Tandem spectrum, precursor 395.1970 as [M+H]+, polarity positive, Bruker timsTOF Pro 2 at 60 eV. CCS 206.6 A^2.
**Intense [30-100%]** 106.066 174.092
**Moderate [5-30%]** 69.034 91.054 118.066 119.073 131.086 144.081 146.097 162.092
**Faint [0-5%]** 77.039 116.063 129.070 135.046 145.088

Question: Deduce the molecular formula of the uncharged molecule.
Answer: C23H26N2O4
Question: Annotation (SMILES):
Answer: CC1(C)Cc2cccc(OCC(=O)NCc3ccc(N4CCCC4=O)cc3)c2O1
